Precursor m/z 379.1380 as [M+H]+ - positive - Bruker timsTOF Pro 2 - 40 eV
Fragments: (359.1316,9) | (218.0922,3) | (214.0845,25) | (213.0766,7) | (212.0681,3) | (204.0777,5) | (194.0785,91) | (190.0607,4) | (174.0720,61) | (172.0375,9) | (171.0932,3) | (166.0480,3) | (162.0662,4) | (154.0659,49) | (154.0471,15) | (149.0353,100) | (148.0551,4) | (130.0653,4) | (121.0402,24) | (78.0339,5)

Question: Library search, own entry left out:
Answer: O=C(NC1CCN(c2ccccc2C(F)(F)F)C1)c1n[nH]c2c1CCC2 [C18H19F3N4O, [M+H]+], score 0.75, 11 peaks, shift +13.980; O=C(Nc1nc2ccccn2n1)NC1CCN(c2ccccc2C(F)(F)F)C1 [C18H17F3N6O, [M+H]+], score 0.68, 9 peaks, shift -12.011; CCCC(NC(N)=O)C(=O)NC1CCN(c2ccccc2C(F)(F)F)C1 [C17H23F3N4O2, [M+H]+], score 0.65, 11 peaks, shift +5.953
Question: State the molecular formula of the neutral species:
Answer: C18H17F3N4O2
Question: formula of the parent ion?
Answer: C18H18F3N4O2+
Question: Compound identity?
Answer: N5-{1-[2-(trifluoromethyl)phenyl]pyrrolidin-3-yl}pyridine-2,5-dicarboxamide
Question: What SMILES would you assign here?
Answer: NC(=O)c1ccc(C(=O)NC2CCN(c3ccccc3C(F)(F)F)C2)cn1
